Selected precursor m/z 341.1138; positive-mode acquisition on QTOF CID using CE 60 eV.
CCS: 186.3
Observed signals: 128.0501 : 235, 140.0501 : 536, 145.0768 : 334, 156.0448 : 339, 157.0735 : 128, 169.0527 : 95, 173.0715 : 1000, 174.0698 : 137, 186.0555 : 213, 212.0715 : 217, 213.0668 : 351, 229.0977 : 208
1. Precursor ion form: [M+H]+
2. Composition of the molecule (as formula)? C18H16N2O5
3. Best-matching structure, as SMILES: O=C(O)C1CC1C(=O)Nc1cccc(-c2ccc3c(c2)OCCO3)n1
